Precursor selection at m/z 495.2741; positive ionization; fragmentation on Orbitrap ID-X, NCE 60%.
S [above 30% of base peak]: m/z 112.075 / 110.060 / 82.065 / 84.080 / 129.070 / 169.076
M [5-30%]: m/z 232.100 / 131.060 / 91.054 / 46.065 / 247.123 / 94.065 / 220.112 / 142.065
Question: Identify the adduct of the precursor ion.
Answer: [M+H]+
Question: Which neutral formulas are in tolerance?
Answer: C31H34N4O2 (-2.7 ppm), C18H41F3N6O2S2 (-3.3 ppm), C22H42F4O5S (-4.2 ppm); 87 CHNOPSFCl formulas within 5 ppm
Question: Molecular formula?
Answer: C31H34N4O2
Question: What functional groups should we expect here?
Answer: amide; secondary amine; benzene ring; pyrazole
Question: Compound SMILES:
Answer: CCC(=C(c1ccc(OCCNCC=CC(=O)N(C)C)cc1)c1ccc2[nH]ncc2c1)c1ccccc1
